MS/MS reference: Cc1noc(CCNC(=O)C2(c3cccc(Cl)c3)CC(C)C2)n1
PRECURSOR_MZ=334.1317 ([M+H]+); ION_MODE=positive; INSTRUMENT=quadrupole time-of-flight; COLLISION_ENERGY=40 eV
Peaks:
111.0557 : 8% / 115.0547 : 9% / 116.0621 : 9% / 125.0156 : 20% / 128.0623 : 12%
129.0703 : 38% / 139.0310 : 5% / 143.0861 : 44% / 144.0937 : 100% / 151.0314 : 40%
164.0393 : 5% / 165.0469 : 9% / 179.0626 : 61%
Collision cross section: 179.5
